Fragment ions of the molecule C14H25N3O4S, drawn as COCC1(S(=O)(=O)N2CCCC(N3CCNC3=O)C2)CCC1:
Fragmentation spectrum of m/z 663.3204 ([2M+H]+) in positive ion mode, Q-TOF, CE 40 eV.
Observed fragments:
mass_to_charge=84.078 I=71
mass_to_charge=99.082 I=71 ion=C6H11O+
mass_to_charge=170.129 I=785 ion=C8H16N3O+
mass_to_charge=198.071 I=104 ion=C8H12N3OS+
mass_to_charge=208.144 I=99
mass_to_charge=236.176 I=1000
mass_to_charge=268.202 I=638
mass_to_charge=332.164 I=562 ion=C14H26N3O4S+
